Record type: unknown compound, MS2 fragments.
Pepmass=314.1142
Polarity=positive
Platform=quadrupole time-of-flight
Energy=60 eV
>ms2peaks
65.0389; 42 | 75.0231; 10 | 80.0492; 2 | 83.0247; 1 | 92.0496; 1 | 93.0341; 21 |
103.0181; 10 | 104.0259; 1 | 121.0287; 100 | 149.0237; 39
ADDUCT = [M+H]+
FORMULA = C16H15N3O4
SMILES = Cc1noc(C23CC(CN2C(=O)c2cccc(C(=O)O)c2)C3)n1
